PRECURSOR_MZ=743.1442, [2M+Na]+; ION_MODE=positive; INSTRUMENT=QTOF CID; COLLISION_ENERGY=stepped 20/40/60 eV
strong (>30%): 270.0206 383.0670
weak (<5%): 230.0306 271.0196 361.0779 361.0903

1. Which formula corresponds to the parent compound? C17H16N2O5S
2. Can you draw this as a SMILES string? O=C(Nc1cccc(C(=O)N2CCOCC2C(=O)O)c1)c1cccs1
